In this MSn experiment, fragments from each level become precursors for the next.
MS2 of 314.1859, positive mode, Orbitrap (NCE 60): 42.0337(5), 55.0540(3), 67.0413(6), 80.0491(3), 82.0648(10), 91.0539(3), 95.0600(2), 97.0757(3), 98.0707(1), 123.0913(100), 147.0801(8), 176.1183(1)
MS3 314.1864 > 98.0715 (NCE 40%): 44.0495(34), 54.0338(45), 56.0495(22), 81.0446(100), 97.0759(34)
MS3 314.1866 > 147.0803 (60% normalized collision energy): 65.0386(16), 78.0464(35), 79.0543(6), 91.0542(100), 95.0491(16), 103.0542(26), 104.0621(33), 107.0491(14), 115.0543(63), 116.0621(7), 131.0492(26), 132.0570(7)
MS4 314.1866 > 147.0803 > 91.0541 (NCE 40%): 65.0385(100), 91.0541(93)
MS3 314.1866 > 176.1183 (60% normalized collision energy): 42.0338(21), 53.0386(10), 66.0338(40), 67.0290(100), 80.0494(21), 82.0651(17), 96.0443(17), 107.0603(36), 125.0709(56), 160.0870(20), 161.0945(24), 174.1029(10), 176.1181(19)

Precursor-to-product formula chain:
C18H24N3O2+ -(C8H13N3O)-> C10H11O+ -(C3H4O)-> C7H7+
C18H24N3O2+ -(C8H10O2)-> C10H14N3+
Q: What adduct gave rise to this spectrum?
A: [M+H]+
Q: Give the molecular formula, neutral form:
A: C18H23N3O2
Q: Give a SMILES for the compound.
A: COc1ccc2c(c1)C(C(=O)NC(C)c1cn(C)nc1C)CC2
